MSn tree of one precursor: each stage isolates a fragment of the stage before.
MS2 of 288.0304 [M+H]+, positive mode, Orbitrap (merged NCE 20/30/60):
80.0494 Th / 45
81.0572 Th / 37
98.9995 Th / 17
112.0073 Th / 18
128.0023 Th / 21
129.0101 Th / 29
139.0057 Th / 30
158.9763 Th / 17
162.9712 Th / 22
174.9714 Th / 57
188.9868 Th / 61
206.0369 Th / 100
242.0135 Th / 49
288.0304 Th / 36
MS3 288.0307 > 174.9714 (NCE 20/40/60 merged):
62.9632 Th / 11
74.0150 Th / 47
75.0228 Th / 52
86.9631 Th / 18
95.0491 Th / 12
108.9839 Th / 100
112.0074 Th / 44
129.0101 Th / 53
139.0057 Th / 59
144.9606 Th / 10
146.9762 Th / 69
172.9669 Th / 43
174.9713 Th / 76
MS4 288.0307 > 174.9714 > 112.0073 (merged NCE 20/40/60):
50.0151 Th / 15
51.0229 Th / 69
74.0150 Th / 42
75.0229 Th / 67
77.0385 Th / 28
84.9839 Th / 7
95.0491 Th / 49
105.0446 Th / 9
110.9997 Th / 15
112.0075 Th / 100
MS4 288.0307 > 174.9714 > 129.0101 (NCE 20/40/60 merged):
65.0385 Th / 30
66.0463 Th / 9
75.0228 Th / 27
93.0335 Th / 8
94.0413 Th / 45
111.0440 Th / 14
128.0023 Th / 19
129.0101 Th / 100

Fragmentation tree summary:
C11H12Cl2N3O2+ -(C4H7N3O)-> C7H5Cl2O+ -(CClO)-> C6H5Cl+
Elemental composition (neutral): C11H11Cl2N3O2
Best-matching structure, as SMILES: OCc1cn(CCOc2c(Cl)cccc2Cl)nn1
